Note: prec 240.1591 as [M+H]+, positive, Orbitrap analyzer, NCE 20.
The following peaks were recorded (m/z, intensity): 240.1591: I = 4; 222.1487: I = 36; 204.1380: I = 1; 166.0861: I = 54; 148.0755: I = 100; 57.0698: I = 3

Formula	C13H21NO3
Smiles	CC(C)(C)NCC(O)c1ccc(O)c(CO)c1
Name	Salbutamol
